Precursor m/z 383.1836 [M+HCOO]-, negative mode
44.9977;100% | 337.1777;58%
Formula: C18H22N6O
Smiles: COCCn1cc(CNc2nc(-c3cccnc3)nc(C)c2C)cn1
Instrument: Orbitrap ID-X
Collision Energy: 15% (normalized)
